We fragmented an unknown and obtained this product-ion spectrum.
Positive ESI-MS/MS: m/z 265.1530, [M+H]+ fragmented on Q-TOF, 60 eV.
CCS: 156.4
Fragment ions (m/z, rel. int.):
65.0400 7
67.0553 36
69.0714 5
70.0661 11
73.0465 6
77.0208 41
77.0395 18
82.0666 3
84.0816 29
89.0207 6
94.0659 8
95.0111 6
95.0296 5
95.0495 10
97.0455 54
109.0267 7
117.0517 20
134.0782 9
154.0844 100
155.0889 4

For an [M+H]+ ion, the uncharged species has mass 265.1530 - 1.0073 = 264.1457 Da.
Mass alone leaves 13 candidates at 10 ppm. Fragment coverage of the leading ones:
C12H19F3N2O +2.9 ppm, 94%
C10H16N8O +3.8 ppm, 66%
C15H18F2N2 +7.3 ppm, 62%
The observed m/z 77.0208 matches C3H3F2+, which is contained in C12H19F3N2O and absent from C10H16N8O.
Fragment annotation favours C12H19F3N2O, with a +2.9 ppm error and RDBE of 3.
So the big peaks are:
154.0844 C6H11F3N+, loss of C6H9NO
134.0782 C6H10F2N+, loss of C6H10FNO
117.0517 C6H7F2+, loss of C6H13FN2O
109.0267 C4H4F3+, loss of C8H16N2O
95.0495 C6H7O+, loss of C6H13F3N2
84.0816 C5H10N+, loss of C7H10F3NO; tetrahydropyridinium (piperidine type)
77.0208 C3H3F2+, loss of C9H17FN2O
70.0661 C4H8N+, loss of C8H12F3NO
67.0553 C5H7+, loss of C7H13F3N2O
Our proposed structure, NC1CCCC1C(=O)N1CCCC(C(F)(F)F)C1, matches the formula C12H19F3N2O.
Note: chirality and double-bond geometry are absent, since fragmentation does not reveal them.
